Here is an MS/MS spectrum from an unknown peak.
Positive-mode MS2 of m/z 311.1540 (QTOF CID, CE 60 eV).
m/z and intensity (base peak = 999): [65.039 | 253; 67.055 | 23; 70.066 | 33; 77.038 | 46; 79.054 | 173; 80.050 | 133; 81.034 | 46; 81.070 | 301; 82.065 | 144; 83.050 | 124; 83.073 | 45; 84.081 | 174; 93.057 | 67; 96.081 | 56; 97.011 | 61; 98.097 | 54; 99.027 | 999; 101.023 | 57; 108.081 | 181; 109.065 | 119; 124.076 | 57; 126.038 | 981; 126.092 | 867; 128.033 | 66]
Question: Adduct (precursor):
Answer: [M+H]+
Question: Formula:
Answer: C14H22N4O2S
Question: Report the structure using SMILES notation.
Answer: CCc1cnc(CNC(=O)N2CCCC(CC(N)=O)C2)s1
Question: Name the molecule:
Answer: 3-(carbamoylmethyl)-N-[(5-ethyl-1,3-thiazol-2-yl)methyl]piperidine-1-carboxamide
